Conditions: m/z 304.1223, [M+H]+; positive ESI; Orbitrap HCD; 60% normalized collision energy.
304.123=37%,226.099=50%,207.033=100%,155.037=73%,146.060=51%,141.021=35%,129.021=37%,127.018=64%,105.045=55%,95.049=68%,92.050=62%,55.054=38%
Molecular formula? C16H18ClN3O. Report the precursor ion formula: C16H19ClN3O+. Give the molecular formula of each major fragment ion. 207.033 C10H8ClN2O+, 55.054 C4H7+. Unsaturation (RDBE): 9. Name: 4-chloro-5-(4-methyl-1-piperidinyl)-2-phenyl-3(2H)-pyridazinone. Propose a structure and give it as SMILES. CC1CCN(c2cnn(-c3ccccc3)c(=O)c2Cl)CC1.
